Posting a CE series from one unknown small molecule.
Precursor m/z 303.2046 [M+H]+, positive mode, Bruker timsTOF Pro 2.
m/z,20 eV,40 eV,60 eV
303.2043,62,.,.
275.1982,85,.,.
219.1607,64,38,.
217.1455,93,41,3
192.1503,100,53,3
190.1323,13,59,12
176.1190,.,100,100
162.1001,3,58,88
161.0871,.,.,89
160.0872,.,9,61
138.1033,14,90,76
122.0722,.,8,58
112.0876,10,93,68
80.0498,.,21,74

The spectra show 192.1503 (C11H18N3+) as the strongest signal at low energy, with 176.1190 (C10H14N3+) taking its place at high energy.
1. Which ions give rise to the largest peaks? 219.1607 C12H19N4+, 217.1455 C12H17N4+, 192.1503 C11H18N3+, 176.1190 C10H14N3+, 160.0872 C9H10N3+, 138.1033 C7H12N3+, 122.0722 C6H8N3+, 112.0876 C5H10N3+
2. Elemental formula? C14H22N8
3. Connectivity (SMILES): CC(C)c1n[nH]c(C2CN(c3nnnn3C)CC2C2CC2)n1
